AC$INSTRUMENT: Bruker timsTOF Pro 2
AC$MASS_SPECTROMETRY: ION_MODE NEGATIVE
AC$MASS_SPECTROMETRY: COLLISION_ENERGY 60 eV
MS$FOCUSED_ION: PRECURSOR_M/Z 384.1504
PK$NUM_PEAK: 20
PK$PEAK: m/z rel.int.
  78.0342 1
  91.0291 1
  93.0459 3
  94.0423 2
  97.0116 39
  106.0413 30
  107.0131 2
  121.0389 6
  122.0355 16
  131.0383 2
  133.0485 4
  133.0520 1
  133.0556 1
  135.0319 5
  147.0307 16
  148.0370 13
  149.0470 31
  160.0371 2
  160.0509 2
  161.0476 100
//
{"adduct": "[M-H]-", "neutral_mass": "385.1572", "formula": "C19H23N5O2S", "smiles": "Cc1cscc1C(=O)NC(C)C1CCN(c2ncnc3onc(C)c23)CC1"}
